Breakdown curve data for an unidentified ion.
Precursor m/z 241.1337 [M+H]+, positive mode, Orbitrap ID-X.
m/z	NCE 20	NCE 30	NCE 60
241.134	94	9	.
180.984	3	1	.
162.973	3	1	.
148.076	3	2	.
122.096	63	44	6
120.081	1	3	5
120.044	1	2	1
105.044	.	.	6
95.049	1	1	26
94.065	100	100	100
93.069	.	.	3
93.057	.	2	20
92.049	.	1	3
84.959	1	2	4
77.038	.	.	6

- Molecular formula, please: C15H16N2O
- What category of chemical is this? Benzenoids > Benzene and substituted derivatives > N-phenylureas
- Name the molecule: INH14
- Propose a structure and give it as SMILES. CCc1ccc(NC(=O)Nc2ccccc2)cc1
